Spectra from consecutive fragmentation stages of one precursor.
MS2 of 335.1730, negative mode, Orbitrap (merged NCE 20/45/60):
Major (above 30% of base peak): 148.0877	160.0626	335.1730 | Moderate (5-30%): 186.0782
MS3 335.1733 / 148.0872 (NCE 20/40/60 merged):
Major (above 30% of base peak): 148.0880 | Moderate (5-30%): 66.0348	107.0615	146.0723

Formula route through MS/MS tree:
C17H19N8-, minus C9H9N5 gives C8H10N3-
Q: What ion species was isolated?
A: [M-H]-
Q: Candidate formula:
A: C17H20N8
Q: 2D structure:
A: Cc1nc2c(c(N3CCN(c4ncnc5nc[nH]c45)CC3)n1)CCC2
